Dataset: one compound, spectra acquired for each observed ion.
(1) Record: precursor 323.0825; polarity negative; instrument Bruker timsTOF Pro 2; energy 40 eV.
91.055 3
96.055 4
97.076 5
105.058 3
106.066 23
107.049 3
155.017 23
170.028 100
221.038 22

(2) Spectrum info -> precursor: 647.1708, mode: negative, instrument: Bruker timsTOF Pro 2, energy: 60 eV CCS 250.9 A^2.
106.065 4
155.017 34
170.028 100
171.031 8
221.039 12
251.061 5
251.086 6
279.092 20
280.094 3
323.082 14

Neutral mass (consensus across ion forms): 324.0898 from 323.0825 as [M-H]-; 324.0890 from 647.1708 as [2M-H]-
- What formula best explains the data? C13H16N4O4S
- Label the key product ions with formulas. from the [2M-H]- precursor, 323.082 C13H15N4O4S-; 279.092 C12H15N4O2S-; 251.061 C10H11N4O2S-; 170.028 C7H8NO2S-; 155.017 C7H7O2S-
- Assigned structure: CCn1cc(CNS(=O)(=O)c2cc(C)cc(C(=O)O)c2)nn1
